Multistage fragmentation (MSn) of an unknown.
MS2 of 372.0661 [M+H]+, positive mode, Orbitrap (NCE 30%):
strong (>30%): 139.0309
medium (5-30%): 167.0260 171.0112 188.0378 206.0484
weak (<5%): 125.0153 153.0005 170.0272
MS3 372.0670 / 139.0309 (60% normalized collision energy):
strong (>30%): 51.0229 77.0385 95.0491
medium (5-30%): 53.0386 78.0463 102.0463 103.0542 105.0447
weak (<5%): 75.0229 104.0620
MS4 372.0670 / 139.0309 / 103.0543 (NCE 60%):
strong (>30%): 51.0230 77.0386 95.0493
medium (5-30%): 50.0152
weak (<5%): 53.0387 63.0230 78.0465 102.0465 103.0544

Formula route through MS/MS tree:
C16H19ClNO5S+, minus C8H11NO5S gives C8H8Cl+, minus ClH gives C8H7+
{"formula": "C16H18ClNO5S", "smiles": "C1N(C(=O)CCc2ccccc2Cl)CC12C(C(=O)O)CCS2(=O)=O"}
